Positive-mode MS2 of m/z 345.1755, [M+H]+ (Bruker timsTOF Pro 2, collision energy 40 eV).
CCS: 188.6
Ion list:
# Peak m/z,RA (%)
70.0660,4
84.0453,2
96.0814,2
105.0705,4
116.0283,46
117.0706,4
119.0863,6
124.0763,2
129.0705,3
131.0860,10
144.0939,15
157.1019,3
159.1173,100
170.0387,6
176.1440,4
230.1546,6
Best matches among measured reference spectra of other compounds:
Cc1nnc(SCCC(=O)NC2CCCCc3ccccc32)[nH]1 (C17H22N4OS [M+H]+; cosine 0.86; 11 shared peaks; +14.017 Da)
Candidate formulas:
C14H27ClF2N2O3 (+1.2 ppm), C18H24N4OS (+3.3 ppm), C14H24N4O6 (-4.0 ppm); 49 CHNOPSFCl formulas within 10 ppm
Identify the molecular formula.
C18H24N4OS
What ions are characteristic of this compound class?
70.0660 = pyrrolinium (proline/pyrrolidine immonium)
From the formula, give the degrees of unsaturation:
9
Inferred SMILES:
Cc1cc(C)cc(C2CCCN2C(=O)CCSc2nnc(C)[nH]2)c1
